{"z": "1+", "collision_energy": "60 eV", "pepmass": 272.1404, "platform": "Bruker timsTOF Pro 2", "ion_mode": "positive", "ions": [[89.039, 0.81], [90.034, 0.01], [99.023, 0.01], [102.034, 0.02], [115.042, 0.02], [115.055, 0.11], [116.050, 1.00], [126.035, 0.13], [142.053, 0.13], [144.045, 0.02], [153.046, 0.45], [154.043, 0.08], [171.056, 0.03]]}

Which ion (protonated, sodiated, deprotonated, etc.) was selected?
[M+H]+
Which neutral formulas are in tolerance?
C14H22ClNO2 (-2.9 ppm), C15H17N3O2 (+3.9 ppm), C7H21N5O4S (+6.3 ppm); 19 CHNOPSFCl formulas within 10 ppm
Formula:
C15H17N3O2
Give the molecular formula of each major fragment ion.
153.046 C10H5N2+; 142.053 C9H6N2+; 126.035 C9H4N+; 116.050 C8H6N+; 89.039 C7H5+
Going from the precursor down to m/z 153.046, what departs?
C5H13NO2
Propose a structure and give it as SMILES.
O=C(NCC1CCCO1)c1ccccc1-c1cn[nH]c1
